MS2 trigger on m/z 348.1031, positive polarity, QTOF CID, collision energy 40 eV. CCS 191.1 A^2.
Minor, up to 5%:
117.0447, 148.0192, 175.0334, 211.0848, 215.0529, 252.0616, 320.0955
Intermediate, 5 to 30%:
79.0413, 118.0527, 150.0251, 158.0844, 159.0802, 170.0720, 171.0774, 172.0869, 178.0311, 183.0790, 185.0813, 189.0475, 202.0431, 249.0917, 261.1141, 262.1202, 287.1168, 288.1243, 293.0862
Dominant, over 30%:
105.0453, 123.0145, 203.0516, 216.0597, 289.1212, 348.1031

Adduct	[M+H]+
Formula	C17H13N7S
Smiles	Cc1cc(Sc2nnc(-c3ccncc3)[nH]2)nc(-c2ccncc2)n1
